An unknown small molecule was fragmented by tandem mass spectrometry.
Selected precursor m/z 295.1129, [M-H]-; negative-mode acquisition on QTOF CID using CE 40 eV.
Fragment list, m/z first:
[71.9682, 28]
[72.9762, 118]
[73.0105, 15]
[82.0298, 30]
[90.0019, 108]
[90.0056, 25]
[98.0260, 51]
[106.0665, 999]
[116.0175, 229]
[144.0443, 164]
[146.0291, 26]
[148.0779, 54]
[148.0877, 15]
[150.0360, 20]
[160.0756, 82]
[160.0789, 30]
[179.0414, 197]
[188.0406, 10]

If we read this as [M-H]-, the neutral should be 295.1129 + 1.0073 = 296.1202 Da.
A 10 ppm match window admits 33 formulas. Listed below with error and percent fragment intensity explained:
C14H20N2O3S +2.4 ppm, 99%
C8H21N6O2PS +5.9 ppm, 99%
C12H17FN6S -6.0 ppm, 89%
C6H16F4N6O3 -6.2 ppm, 84%
Rather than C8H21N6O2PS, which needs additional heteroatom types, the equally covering C14H20N2O3S is selected (+2.4 ppm, RDBE 6).
Given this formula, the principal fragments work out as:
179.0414 C9H9NOS-, loss of C5H10NO2
148.0779 C9H10NO-, loss of C5H9NO2S
116.0175 C4H6NOS-, loss of C10H13NO2
106.0665 C7H8N-, loss of C7H11NO3S
90.0019 C2H4NOS-, loss of C12H15NO2
72.9762 C2HOS-, loss of C12H18N2O2
Matched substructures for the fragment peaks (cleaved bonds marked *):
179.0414 *SCC(=O)Nc1ccc(C)cc1
148.0779 *CC(=O)Nc1ccc(C)cc1
106.0665 *Nc1ccc(C)cc1
Identified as Cc1ccc(NC(=O)CSCC(=O)NCCCO)cc1 (molecular formula C14H20N2O3S).
